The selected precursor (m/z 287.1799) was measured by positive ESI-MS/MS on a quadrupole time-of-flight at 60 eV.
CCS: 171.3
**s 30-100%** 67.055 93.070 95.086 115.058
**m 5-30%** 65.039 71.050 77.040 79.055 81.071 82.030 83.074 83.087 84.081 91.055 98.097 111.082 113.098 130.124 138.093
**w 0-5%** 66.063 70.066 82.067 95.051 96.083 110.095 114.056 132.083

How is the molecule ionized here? [M+H]+
Calc. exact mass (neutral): 286.1715
Deduce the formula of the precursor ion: C14H27N2O2S+
Major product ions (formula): 115.058 C6H11S+; 95.086 C7H11+; 67.055 C5H7+
What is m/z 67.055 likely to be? C5H7+
Identify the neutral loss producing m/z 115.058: C8H16N2O2
Give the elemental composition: C14H26N2O2S
Anyone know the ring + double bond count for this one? 3
Functional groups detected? urea, thioether
Which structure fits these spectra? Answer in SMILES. CSC1CCC(NC(=O)NCCC2CCCCO2)C1
